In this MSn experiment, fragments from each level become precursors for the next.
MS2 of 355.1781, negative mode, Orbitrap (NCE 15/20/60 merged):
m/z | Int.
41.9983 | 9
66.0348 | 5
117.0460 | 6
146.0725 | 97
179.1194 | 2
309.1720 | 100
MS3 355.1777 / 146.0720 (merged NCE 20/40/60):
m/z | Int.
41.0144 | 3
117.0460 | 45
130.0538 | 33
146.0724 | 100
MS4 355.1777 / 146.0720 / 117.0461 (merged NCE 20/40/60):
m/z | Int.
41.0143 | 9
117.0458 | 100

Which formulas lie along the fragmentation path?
C19H23N4O3-, minus C11H15NO3 gives C8H8N3-, minus CH3N gives C7H5N2-
adduct	[M+HCOO]-
formula	C18H22N4O
smiles	CC(C)CC(C(=O)NCc1nc2ccccc2[nH]1)n1cccc1
